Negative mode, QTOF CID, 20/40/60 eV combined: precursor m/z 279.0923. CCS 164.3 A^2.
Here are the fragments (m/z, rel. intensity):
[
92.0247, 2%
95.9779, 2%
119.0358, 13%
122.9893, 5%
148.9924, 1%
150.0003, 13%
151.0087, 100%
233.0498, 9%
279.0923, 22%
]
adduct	[M-H]-
neutral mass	280.0994
precursor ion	C12H15N4O2S-
fragments	233.0498 C10H9N4OS-; 151.0087 C5H3N4S-; 119.0358 C5H3N4-
neutral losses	C2H6O (ethanol) to 233.0498
formula	C12H16N4O2S
rdbe	7
groups	ester, thioether, imidazole, pyrimidine
smiles	CCOC(=O)CCC(C)Sc1nc2ncncc2[nH]1
